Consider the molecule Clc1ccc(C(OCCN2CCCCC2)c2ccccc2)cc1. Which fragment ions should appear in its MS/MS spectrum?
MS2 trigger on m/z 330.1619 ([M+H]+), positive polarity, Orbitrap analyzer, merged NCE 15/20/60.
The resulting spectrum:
LARGE: 201.0463; 166.0777; 165.0699
MEDIUM: 330.1616
SMALL: 183.0805
